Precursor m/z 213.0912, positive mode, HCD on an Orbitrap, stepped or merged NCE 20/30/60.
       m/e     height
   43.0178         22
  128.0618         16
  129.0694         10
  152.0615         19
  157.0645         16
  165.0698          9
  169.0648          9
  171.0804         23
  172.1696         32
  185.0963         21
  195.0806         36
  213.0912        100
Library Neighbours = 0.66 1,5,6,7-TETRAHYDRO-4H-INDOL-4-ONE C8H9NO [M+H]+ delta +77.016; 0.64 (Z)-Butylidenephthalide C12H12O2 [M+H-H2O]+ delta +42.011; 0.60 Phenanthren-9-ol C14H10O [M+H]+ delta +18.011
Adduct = [M+H-2H2O]+
Formula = C14H16O4
Fragments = 195.0806 C14H11O+; 171.0804 C12H11O+; 43.0178 C2H3O+
Rdbe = 7
Class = 2-benzopyrans
Smiles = CC(=O)CCCC1Cc2cccc(O)c2C(=O)O1
Name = 3-(4-Oxopentyl)-8-hydroxy-3,4-dihydro-1H-2-benzopyran-1-one
Main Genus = Penicillium
